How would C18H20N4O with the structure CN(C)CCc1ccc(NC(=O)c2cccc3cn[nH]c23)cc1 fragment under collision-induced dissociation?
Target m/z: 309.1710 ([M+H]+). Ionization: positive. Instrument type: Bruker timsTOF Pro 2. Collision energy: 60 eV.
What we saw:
117.045	1000 C7H5N2+
90.034	898 C6H4N+
145.040	715 C8H5N2O+
120.081	421 C8H10N+
103.055	126 C8H7+
77.039	52 C6H5+
93.058	41 C6H7N+
91.054	31 C7H7+
94.065	29 C6H8N+
119.073	29 C8H9N+
118.066	28 C8H8N+
93.070	24 C7H9+
